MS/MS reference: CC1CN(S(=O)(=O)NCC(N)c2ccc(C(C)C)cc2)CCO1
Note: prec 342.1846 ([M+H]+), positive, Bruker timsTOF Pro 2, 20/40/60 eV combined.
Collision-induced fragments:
above 30% of base peak: [98.0604, 118.0656, 325.1581]
5-30%: [91.0546, 100.0763, 102.0916, 146.0970, 147.1170, 160.1129, 161.1200, 164.0378, 164.1437, 261.1963]
below 5%: [84.0809, 105.0703, 184.0425]
